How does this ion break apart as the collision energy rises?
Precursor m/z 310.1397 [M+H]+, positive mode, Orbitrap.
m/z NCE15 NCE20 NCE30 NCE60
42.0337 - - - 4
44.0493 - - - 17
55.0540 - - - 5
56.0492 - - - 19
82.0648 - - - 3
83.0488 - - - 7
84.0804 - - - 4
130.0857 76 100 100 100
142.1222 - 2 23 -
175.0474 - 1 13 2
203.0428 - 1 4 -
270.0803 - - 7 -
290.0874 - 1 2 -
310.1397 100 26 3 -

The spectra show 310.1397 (C14H20N3O5+) as the strongest signal at low energy, with 130.0857 (C6H12NO2+) taking its place at high energy.
- What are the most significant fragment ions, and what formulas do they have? 130.0857 C6H12NO2+; 56.0492 C3H6N+; 44.0493 C2H6N+
- Top-ranked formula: C14H19N3O5
- 2D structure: O=C(CCN1CC(O)CC1CO)Nc1ccccc1[N+](=O)[O-]
